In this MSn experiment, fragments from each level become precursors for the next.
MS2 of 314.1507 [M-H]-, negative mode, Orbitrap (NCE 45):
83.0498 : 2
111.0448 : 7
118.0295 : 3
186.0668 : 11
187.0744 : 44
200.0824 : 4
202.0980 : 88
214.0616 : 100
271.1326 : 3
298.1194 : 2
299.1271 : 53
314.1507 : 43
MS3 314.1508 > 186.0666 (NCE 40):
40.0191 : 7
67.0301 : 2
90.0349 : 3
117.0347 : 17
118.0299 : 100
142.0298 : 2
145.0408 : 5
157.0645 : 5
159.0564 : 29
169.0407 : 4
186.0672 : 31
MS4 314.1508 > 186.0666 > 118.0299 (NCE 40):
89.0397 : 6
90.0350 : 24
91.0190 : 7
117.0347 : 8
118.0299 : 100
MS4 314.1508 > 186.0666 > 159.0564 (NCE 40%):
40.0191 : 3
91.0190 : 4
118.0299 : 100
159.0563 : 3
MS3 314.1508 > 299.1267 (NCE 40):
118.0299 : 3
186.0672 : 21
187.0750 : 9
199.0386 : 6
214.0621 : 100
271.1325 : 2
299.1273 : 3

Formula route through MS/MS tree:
C17H20N3O3- -(C7H12O2)-> C10H8N3O- -(CHN)-> C9H7N2O-
C17H20N3O3- -(CH3)-> C16H17N3O3-
Empirical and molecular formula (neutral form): C17H21N3O3. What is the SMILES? C(=O)(Nc1cc(-c2cccc(OC)c2)nn1C)C1CCOCC1.
